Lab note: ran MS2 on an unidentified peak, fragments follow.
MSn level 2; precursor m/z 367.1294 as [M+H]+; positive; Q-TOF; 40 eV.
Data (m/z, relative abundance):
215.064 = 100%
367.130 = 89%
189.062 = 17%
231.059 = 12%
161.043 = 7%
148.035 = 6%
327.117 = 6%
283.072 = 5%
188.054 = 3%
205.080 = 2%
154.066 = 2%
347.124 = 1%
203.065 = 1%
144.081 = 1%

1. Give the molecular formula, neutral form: C18H20F2N2O2S
2. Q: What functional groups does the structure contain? amide, alcohol, benzene ring, thiazole
3. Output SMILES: c1cc(CNC(=O)C(F)(F)C2(O)CCCC2)ccc1-c1scnc1C
4. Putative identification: 2,2-difluoro-2-(1-hydroxycyclopentyl)-N-{[4-(4-methyl-1,3-thiazol-5-yl)phenyl]methyl}acetamide
